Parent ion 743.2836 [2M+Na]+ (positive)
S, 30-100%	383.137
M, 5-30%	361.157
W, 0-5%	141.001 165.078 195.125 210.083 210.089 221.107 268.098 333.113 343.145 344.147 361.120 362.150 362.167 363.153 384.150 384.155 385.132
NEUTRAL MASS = 360.1474
FORMULA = C22H20N2O3
SMILES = c1ccccc1NC(=O)c1ccc(CN2C(=O)C3CC=CCC3C2=O)cc1
INSTRUMENT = Bruker timsTOF Pro 2
COLLISION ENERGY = 60 eV
CCS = 271.0
